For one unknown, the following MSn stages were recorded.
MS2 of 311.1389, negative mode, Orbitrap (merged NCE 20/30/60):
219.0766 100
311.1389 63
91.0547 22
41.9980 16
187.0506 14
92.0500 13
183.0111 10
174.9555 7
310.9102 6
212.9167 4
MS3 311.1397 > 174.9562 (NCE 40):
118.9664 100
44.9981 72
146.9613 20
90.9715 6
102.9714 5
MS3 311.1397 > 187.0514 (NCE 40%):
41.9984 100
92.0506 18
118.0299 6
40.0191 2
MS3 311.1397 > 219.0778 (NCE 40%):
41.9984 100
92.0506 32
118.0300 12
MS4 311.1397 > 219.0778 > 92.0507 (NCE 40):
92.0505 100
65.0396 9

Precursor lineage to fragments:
C18H19N2O3- -(C8H12O)-> C10H7N2O2-
C18H19N2O3- -(C7H8)-> C11H11N2O3- -(C5H5NO3)-> C6H6N-
Adduct: [M-H]-
Formula: C18H20N2O3
Smiles: C(CNC(=O)c1cccc(NC(=O)Cc2ccccc2)c1)OC
